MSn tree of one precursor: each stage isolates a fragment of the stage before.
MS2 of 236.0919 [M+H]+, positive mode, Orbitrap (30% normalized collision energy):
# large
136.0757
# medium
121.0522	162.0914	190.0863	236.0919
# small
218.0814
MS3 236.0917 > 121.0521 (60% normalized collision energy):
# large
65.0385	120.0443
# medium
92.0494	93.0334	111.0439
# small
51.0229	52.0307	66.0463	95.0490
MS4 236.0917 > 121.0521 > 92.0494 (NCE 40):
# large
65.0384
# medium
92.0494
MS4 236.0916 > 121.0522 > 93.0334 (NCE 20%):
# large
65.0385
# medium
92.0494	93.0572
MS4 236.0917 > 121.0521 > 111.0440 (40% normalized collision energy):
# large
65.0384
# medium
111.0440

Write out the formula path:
C12H14NO4+ -(C5H7O3)-> C7H7NO+ -(CHO)-> C6H6N+
C12H14NO4+ -(C5H7O3)-> C7H7NO+ -(CH2N)-> C6H5O+
Question: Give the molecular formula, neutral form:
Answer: C12H13NO4
Question: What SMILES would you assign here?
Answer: COc1ccccc1N1CC(C(=O)O)CC1=O
